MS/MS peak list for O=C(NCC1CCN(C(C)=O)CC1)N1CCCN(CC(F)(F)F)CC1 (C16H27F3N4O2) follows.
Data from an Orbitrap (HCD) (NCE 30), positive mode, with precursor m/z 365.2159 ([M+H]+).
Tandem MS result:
5 to 30%: 181.0587 [C6H8F3N2O+]	209.0900 [C8H12F3N2O+]. over 30%: 183.1109 [C7H14F3N2+].
